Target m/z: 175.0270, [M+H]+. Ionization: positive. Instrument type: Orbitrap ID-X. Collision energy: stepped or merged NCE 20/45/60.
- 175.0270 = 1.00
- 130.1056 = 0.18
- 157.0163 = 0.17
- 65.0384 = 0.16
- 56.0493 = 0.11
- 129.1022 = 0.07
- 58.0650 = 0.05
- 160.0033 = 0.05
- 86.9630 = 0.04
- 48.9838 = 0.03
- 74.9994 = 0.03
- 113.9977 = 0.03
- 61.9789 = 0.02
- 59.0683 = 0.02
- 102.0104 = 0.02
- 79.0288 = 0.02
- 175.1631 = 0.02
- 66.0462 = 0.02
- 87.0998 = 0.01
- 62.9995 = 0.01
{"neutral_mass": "174.0196", "candidate_formulas": "C6H7ClN2O2 (+0.7 ppm), C5H7N2O3P (+1.7 ppm)", "formula": "C6H7ClN2O2", "smiles": "C(C)c1[nH]nc(C(=O)O)c1Cl"}
